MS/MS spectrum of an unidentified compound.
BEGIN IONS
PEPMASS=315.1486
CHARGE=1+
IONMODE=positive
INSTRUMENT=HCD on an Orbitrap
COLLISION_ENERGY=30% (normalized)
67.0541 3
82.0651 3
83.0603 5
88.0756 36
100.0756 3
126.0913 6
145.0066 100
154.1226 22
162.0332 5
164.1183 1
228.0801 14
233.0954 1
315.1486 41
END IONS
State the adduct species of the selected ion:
[M+H]+
Empirical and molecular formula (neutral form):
C13H22N4O3S
Tentative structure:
Cn1cc(S(=O)(=O)NCC2(N3CCOCC3)CCC2)cn1
